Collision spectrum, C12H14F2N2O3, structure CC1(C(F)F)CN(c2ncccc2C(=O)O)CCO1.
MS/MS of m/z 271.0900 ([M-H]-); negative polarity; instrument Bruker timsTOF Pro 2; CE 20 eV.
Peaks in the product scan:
87.025:12[C4H4FO-] 93.016:7[C3H3F2O-] 94.030:66[C5H4NO-] 107.031:11[C4H5F2O-] 117.046:13[C7H5N2-] 119.061:100[C7H7N2-] 187.088:44[C11H11N2O-] 271.090:71[C12H13F2N2O3-]
CCS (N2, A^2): 157.0
